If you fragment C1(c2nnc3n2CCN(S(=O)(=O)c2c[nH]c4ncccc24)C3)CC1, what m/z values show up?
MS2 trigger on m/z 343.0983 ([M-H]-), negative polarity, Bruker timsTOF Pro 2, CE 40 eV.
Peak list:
[115.030, 5] C7H3N2-; [116.038, 100] C7H4N2-; [117.046, 44] C7H5N2-; [132.033, 65]; [180.000, 67]
[343.098, 24] C15H15N6O2S-
